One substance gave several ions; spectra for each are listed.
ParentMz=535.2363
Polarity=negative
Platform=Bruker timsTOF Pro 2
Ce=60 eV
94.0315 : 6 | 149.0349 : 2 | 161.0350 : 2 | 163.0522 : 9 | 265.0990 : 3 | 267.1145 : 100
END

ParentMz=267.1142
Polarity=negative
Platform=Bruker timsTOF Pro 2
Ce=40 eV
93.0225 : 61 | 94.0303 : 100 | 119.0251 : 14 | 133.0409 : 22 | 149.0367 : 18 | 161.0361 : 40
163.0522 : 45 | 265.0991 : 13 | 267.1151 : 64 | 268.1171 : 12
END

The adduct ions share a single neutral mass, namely 268.1218 from 535.2363 as [2M-H]-, 268.1215 from 267.1142 as [M-H]-.
1. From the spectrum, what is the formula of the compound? C16H16N2O2
2. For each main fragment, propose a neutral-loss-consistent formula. from the [2M-H]- precursor, 267.1145 C16H15N2O2-, 163.0522 C8H7N2O2-, 94.0315 C5H4NO-
3. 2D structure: O=C(c1cncc(O)c1)N1CCC(c2ccccc2)C1
